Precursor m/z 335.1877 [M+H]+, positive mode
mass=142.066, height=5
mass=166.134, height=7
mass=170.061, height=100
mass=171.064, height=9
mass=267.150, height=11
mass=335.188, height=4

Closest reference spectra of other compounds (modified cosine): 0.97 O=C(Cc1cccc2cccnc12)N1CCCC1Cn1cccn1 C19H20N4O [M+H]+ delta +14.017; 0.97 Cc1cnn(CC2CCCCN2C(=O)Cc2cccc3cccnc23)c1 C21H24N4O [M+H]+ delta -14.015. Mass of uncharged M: 334.1794. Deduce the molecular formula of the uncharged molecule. C20H22N4O. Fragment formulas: 267.150 C17H19N2O+, 170.061 C11H8NO+, 166.134 C9H16N3+. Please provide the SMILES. O=C(Cc1cccc2cccnc12)N1CCCCC1Cn1cccn1. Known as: 1-{2-[(1H-pyrazol-1-yl)methyl]piperidin-1-yl}-2-(quinolin-8-yl)ethan-1-one. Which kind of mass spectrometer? Bruker timsTOF Pro 2. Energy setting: 20 eV. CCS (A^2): 173.6.
